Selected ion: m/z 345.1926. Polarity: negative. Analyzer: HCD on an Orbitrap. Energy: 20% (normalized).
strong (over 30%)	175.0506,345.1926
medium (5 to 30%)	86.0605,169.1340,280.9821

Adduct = [M-H]-
Candidate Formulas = C14H30F3N2O2P (+0.5 ppm), C18H26N4O3 (-1.8 ppm), C13H26F4N4O2 (+2.0 ppm), C11H26N10OS (-3.8 ppm); 15 CHNOPSFCl formulas within 5 ppm
Formula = C18H26N4O3
Fragments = 175.0506 C9H7N2O2-; 169.1340 C9H17N2O-; 86.0605 C4H8NO-
Smiles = N1(C(=O)Nc2cccc(NC(C)=O)c2)CCCN(C(=O)C(C)C)CC1
